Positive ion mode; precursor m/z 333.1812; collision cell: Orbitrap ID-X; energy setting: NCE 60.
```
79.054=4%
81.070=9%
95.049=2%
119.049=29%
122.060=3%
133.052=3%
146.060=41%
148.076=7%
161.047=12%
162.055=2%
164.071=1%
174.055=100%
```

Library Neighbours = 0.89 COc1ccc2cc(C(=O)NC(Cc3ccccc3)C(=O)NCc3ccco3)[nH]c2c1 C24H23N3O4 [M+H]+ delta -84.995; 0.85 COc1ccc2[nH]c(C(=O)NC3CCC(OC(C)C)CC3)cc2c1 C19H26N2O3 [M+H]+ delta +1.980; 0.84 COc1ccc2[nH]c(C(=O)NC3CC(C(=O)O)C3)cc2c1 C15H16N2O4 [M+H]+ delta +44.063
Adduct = [M+H]+
Formula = C18H24N2O4
Fragments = 174.055 C10H8NO2+; 161.047 C9H7NO2+; 146.060 C9H8NO+
Smiles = COc1ccc2cc(C(=O)NCC3(OCCO)CCCC3)[nH]c2c1
